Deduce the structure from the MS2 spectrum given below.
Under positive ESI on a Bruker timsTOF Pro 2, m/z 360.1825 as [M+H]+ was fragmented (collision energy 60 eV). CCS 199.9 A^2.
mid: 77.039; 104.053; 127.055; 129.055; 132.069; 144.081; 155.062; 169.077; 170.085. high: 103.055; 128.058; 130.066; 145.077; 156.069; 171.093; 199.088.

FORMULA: C21H21N5O
SMILES: Cc1cc(C)n(-c2ccc(C(=O)NCc3nc4ccccc4n3C)cc2)n1
